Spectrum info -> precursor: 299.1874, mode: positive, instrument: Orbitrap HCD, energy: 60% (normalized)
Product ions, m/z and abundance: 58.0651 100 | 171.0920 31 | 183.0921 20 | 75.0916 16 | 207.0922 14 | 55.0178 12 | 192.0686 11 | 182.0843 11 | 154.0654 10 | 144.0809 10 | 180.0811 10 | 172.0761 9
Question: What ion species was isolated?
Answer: [M+H]+
Question: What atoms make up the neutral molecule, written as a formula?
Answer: C17H22N4O
Question: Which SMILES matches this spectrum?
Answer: C=CC(=O)Nc1cccc(-c2c[nH]cc2CN(C)CCN)c1
